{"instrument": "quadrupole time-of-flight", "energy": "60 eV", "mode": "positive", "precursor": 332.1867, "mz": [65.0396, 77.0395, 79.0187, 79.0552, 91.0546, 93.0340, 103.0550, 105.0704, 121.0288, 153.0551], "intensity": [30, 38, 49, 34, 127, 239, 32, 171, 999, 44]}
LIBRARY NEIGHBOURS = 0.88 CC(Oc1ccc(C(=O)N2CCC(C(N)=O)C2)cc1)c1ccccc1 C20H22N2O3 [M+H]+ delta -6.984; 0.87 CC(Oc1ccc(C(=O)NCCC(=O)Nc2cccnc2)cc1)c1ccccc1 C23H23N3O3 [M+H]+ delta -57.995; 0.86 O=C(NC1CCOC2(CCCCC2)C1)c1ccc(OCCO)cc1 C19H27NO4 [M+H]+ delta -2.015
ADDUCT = [M+H]+
FORMULA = C19H25NO4
FRAGMENTS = 121.0288 C7H5O2+; 105.0704 C8H9+; 93.0340 C6H5O+
DIAGNOSTIC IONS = 91.0546 = benzyl/tropylium; 77.0395 = phenyl
GROUPS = ester; alcohol; methoxy; secondary amine; benzene ring; furan
SMILES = COC(=O)c1cc(CNC(c2ccccc2)C(C)(C)CO)oc1C
NAME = methyl 5-{[(3-hydroxy-2,2-dimethyl-1-phenylpropyl)amino]methyl}-2-methylfuran-3-carboxylate
